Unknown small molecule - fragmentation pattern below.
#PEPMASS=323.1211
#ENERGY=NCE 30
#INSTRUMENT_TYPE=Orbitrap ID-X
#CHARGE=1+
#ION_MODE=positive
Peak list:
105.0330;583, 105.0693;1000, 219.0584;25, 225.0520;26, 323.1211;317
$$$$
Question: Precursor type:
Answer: [M+H]+
Question: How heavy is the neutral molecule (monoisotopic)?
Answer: 322.1140
Question: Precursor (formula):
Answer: C19H19N2OS+
Question: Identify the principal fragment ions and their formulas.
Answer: 105.0693 C8H9+; 105.0330 C7H5O+
Question: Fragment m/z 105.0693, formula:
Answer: C8H9+
Question: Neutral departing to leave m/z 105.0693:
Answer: C11H10N2OS
Question: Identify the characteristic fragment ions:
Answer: 105.0330 = benzoyl
Question: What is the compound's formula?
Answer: C19H18N2OS
Question: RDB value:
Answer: 12
Question: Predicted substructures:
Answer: benzene ring, thiazole
Question: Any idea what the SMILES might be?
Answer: Cc1csc(=NC(=O)c2ccccc2)n1CCc1ccccc1
